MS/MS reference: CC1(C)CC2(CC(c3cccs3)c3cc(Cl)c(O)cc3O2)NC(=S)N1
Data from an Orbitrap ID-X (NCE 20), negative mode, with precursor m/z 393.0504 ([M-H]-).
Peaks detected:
44.9976|0.036
57.9750|0.133
75.0014|0.028
142.9893|1.000
236.9764|0.028
249.0506|0.110
393.0480|0.048
